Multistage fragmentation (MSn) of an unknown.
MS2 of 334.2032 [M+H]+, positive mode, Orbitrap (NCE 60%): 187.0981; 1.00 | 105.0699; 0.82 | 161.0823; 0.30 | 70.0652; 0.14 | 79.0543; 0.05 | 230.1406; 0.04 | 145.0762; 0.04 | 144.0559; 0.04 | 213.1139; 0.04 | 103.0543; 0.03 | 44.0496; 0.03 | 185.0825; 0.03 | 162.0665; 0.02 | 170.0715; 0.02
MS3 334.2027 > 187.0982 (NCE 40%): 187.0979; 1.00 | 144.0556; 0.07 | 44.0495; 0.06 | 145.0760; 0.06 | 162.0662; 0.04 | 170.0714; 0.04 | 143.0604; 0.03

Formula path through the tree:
C20H24N5+ -(C10H13N)-> C10H11N4+
- Which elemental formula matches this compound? C20H23N5
- Structure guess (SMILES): CC(Nc1nc(N2CCNCC2)nc2ccccc12)c1ccccc1
